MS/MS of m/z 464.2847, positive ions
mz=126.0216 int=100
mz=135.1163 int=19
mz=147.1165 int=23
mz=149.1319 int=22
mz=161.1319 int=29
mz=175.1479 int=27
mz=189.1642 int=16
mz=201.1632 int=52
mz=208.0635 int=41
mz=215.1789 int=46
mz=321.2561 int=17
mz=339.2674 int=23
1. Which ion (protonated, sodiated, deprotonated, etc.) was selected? [M+H-2H2O]+
2. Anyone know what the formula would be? C26H45NO6S
3. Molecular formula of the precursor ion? C26H42NO4S+
4. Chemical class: Bile acids, alcohols and derivatives
5. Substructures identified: amide; alcohol; sulfonic acid; steroid-type tetracycle
6. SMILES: CC(CCC(=O)NCCS(=O)(=O)O)C1CCC2C3C(O)CC4CC(O)CCC4(C)C3CCC12C
7. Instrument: Orbitrap ID-X
8. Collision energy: 30% (normalized)
